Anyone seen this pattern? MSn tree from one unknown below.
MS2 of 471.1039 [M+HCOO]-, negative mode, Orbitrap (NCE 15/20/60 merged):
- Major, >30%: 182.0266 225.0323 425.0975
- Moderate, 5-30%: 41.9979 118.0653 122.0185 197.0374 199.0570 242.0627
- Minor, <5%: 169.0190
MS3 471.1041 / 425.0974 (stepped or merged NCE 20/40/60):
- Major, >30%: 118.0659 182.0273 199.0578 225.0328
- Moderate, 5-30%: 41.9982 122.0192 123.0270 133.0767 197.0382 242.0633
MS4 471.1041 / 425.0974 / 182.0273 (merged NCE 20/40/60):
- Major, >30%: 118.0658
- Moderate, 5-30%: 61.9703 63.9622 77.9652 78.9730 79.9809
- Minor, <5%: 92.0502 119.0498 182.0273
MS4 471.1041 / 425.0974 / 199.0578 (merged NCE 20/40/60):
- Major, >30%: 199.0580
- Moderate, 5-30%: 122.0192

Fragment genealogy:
C23H23N2O5S2-, minus CH2O2 gives C22H21N2O3S2-, minus C14H13NOS gives C8H8NO2S-
{"formula": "C22H22N2O3S2", "smiles": "NS(=O)(=O)c1ccc(CCNC(=O)C(Sc2ccccc2)c2ccccc2)cc1"}
